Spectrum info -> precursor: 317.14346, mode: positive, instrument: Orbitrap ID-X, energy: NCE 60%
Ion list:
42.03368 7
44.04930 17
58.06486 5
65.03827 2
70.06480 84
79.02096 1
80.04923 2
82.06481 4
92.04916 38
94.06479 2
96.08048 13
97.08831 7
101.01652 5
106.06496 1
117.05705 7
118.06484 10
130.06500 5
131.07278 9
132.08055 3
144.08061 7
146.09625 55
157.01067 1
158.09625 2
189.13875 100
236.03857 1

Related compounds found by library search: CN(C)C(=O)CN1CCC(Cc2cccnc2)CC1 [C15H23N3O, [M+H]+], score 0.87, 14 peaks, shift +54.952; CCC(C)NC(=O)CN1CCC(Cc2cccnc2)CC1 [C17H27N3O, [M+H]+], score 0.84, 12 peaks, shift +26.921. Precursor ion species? [M+H]+. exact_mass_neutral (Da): 316.1358. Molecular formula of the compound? C16H20N4OS. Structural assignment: O=C(CN1CCC(Cc2cccnc2)CC1)Nc1nccs1.
